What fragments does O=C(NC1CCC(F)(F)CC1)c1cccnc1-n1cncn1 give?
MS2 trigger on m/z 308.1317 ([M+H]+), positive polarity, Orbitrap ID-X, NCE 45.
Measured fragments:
173.046 = 1.00 C8H5N4O+
146.035 = 0.30
163.061 = 0.08
99.060 = 0.03 C6H8F+
118.040 = 0.02
145.051 = 0.02 C7H5N4+
